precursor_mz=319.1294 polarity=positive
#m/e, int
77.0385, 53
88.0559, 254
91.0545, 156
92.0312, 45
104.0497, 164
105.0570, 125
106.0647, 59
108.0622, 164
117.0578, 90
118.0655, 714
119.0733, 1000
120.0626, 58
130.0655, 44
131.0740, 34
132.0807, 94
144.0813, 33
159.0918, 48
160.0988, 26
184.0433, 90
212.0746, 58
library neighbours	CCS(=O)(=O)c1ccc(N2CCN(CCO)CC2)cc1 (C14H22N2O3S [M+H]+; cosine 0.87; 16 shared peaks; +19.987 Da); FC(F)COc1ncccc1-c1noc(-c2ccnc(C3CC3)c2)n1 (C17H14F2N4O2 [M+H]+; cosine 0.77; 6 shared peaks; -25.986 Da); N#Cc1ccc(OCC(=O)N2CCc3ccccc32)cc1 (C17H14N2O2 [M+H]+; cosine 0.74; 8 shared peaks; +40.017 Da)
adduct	[M+H]+
neutral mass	318.1214
formula	C14H20F2N2O2S
fragments	119.0733 C8H9N+; 118.0655 C8H8N+; 88.0559 C4H7FN+
name	1-(2,2-difluoroethyl)-4-[4-(ethanesulfonyl)phenyl]piperazine
smiles	CCS(=O)(=O)c1ccc(N2CCN(CC(F)F)CC2)cc1
instrument	Bruker timsTOF Pro 2
collision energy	60 eV
ccs	179.9
